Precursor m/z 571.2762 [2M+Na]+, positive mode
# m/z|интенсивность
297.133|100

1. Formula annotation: C14H18N4O2
2. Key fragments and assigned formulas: 297.133 C14H18N4NaO2+
3. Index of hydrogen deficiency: 8
4. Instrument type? Bruker timsTOF Pro 2
5. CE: 20 eV
6. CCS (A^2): 242.8
